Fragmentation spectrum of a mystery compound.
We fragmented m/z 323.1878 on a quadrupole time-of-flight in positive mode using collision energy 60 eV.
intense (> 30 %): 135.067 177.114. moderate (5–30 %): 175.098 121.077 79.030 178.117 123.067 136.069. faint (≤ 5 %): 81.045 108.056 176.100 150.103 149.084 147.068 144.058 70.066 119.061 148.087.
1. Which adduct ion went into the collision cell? [M+H]+
2. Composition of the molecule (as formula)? C19H22N4O
3. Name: 4-{1-[6-(pyrrolidin-1-yl)pyrimidin-4-yl]-1,2,3,6-tetrahydropyridin-4-yl}phenol
4. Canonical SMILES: Oc1ccc(C2=CCN(c3cc(N4CCCC4)ncn3)CC2)cc1
